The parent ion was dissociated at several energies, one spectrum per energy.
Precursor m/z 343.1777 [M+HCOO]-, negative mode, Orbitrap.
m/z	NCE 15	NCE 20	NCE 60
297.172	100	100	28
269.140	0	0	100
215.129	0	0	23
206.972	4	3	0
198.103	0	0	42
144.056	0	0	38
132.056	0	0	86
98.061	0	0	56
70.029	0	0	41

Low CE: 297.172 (C17H21N4O-) most intense. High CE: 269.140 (C15H17N4O-) most intense.
FRAGMENTS: 297.172 C17H21N4O-, 269.140 C15H17N4O-, 215.129 C12H15N4-, 198.103 C12H12N3-, 144.056 C8H6N3-, 132.056 C7H6N3-, 98.061 C5H8NO-, 70.029 C3H4NO-
FORMULA: C17H22N4O
SMILES: O=C(NC1CCN(c2nc3ccccc3[nH]2)CC1)C1CCC1
